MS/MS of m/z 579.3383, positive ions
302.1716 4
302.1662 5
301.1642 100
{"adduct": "[2M+Na]+", "neutral_mass": "278.1743", "formula": "C14H22N4O2", "fragments": "301.1642 C14H22N4NaO2+", "instrument": "Bruker timsTOF Pro 2", "collision_energy": "20 eV", "ccs": "260.9"}
